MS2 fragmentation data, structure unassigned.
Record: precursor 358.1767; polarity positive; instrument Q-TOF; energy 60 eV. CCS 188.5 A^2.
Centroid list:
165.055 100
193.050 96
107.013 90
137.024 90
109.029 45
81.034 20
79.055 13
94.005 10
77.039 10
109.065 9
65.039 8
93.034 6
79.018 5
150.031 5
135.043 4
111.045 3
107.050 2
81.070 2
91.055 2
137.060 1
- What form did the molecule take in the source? [M+H]+
- Formula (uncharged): C19H23N3O4
- Best-matching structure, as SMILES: COc1cc(C(=O)N2CCC(Cc3ncc[nH]3)CC2)cc2c1OCCO2
